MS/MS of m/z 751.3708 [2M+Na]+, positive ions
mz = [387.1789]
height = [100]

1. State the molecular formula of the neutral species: C21H24N4O2
2. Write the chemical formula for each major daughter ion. 387.1789 C21H24N4NaO2+
3. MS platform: Bruker timsTOF Pro 2
4. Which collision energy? 60 eV
5. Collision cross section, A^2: 278.3
